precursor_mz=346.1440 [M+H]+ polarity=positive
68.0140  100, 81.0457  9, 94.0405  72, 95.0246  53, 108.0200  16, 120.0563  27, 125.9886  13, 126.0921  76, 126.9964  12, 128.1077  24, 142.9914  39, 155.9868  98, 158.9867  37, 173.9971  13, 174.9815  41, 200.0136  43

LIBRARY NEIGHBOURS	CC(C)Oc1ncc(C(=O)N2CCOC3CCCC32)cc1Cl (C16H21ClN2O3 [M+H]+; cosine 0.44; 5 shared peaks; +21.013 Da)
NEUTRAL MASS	345.1358
CANDIDATE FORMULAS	C14H23N3O5S (+2.6 ppm), C19H20FNO4 (-2.6 ppm), C10H22F2N5O4P (-3.0 ppm); 65 CHNOPSFCl formulas within 10 ppm
FORMULA	C14H23N3O5S
PRECURSOR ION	C14H24N3O5S+
NAME	ethyl 5-[(2-tert-butylmorpholin-4-yl)sulfonyl]-1H-pyrazole-4-carboxylate
SMILES	CCOC(=O)c1cn[nH]c1S(=O)(=O)N1CCOC(C(C)(C)C)C1
INSTRUMENT	Bruker timsTOF Pro 2
COLLISION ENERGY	60 eV
CCS	179.6
